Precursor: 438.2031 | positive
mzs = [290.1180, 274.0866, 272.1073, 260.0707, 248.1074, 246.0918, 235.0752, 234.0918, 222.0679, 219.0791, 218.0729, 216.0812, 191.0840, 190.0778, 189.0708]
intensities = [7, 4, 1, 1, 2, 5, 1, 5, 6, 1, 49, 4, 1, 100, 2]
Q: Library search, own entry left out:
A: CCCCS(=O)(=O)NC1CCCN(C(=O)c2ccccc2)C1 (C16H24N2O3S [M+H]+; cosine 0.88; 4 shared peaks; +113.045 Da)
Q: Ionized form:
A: [M+H]+
Q: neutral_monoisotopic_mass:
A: 437.1951
Q: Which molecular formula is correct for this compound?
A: C24H27N3O5
Q: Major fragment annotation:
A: 290.1180 C19H16NO2+, 246.0918 C17H12NO+, 234.0918 C16H12NO+, 218.0729 C16H10O+, 190.0778 C15H10+
Q: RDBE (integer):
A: 13
Q: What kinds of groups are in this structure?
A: amide; alcohol; tertiary amine; benzene ring; morpholine; alkyne
Q: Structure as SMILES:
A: CC(O)C(NC(=O)c1ccc(C#Cc2ccc(CN3CCOCC3)cc2)cc1)C(=O)NO
Q: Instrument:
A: Orbitrap ID-X
Q: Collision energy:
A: 60% (normalized)
